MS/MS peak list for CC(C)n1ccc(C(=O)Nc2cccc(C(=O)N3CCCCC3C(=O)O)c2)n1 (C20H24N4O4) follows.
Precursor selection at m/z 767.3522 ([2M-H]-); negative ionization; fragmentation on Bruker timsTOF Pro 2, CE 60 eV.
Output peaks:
Strong (>30%): 339.183 [C19H23N4O2-] 337.168 [C19H21N4O2-] | Medium (5-30%): 311.190 [C18H23N4O-] 186.067 [C10H8N3O-] 297.137 [C16H17N4O2-] | Weak (<5%): 109.077 [C6H9N2-] 269.142 [C15H17N4O-] 228.115 [C13H14N3O-]
Collision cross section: 267.4
